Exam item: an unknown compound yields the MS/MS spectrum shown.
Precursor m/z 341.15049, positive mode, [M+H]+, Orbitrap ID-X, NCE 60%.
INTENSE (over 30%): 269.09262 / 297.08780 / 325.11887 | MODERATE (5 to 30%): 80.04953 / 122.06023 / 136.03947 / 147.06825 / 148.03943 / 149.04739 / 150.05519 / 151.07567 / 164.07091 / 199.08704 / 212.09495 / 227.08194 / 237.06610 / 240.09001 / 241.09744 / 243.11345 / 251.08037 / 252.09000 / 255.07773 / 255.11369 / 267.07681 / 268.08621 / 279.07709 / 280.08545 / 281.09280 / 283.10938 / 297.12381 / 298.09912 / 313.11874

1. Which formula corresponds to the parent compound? C19H20N2O4
2. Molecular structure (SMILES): CCOc1ccc(-c2[nH]ncc2-c2ccc(OC)c(OC)c2)c(O)c1
